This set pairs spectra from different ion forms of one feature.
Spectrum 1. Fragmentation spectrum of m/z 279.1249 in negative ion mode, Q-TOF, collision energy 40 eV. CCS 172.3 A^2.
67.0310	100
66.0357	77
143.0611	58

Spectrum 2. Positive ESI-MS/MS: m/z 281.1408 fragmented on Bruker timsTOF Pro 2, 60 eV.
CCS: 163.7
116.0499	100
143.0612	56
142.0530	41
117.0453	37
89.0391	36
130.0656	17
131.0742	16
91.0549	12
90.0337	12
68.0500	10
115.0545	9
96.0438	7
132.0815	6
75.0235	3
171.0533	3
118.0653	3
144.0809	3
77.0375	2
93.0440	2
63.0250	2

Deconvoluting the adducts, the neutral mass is 280.1322 from 279.1249 as [M-H]-, 280.1335 from 281.1408 as [M+H]+.
1. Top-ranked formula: C16H16N4O
2. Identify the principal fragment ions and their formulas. from the [M+H]+ precursor, 143.0612 C9H7N2+, 142.0530 C9H6N2+, 117.0453 C7H5N2+, 116.0499 C8H6N+, 89.0391 C7H5+
3. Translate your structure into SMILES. O=C(NCCn1cccc1)c1cccc(-n2cccn2)c1
